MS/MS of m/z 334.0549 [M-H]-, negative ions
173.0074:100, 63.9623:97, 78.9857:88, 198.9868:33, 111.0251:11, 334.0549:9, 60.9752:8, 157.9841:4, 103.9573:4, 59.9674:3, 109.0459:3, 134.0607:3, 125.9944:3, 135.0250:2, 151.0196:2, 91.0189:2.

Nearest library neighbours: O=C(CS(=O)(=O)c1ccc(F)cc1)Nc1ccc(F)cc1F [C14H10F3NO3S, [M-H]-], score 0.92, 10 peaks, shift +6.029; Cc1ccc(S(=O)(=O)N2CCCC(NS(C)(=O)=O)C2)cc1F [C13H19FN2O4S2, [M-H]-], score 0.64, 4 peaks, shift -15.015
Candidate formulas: C12H13N7OS2 (-0.4 ppm), C9H22NO6PS2 (-1.3 ppm), C16H14FNO4S (-1.7 ppm), C14H20Cl2NO2P (+3.9 ppm), C10H20Cl2FN3O2S (-4.6 ppm); 44 CHNOPSFCl formulas within 5 ppm
Proposed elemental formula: C16H14FNO4S
Loss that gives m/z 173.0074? C9H7NO2
Connectivity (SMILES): CC(=O)c1cccc(NC(=O)CS(=O)(=O)c2ccc(F)cc2)c1
Instrument: Orbitrap ID-X, MSn scans merged into one pseudo-MS2
CE: NCE 20/30/40/60 merged
